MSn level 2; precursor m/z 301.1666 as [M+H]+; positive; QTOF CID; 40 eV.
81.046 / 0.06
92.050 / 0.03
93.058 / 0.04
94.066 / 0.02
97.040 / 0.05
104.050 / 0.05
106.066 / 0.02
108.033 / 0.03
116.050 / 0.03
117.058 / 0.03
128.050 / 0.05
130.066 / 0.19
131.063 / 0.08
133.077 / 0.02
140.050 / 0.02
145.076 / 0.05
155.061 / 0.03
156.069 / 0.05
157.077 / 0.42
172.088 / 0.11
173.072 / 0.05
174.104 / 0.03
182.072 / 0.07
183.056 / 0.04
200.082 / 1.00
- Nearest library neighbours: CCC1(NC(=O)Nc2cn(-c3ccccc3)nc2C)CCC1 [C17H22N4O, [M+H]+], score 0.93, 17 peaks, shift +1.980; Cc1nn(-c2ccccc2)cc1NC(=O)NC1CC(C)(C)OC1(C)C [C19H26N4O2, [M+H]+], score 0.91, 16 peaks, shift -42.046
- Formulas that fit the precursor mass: C10H26Cl2N6 (-0.9 ppm), C16H20N4O2 (+2.3 ppm), C10H22F2N4O4 (-5.3 ppm); 25 CHNOPSFCl formulas within 10 ppm
- Give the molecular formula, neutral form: C16H20N4O2
- Elucidated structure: Cc1nn(-c2ccccc2)cc1NC(=O)NC1CCCOC1
- What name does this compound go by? 3-(3-methyl-1-phenyl-1H-pyrazol-4-yl)-1-(oxan-3-yl)urea
